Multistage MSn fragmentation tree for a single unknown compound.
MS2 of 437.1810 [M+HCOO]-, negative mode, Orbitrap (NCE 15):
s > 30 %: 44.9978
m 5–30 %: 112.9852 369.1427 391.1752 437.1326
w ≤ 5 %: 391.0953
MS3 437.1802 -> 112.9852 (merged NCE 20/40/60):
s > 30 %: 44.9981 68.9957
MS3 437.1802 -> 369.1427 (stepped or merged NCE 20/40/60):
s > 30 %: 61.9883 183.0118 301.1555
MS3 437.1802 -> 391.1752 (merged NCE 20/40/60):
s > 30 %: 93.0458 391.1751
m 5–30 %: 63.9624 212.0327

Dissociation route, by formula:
C21H24F3N4O3- -(CH2O2)-> C20H22F3N4O-
1. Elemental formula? C20H23F3N4O
2. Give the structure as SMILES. O=C(c1ccc(C(F)(F)F)cc1N1CCCC1)N1CCC(c2cn[nH]c2)CC1
